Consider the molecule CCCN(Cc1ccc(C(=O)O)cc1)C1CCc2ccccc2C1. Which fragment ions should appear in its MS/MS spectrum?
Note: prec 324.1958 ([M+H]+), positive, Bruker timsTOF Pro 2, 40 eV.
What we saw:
91.0541:34% <C7H7+>
107.0493:9% <C7H7O+>
115.0545:4% <C9H7+>
116.0625:6% <C9H8+>
129.0706:9% <C10H9+>
131.0860:100% <C10H11+>
135.0446:28% <C8H7O2+>
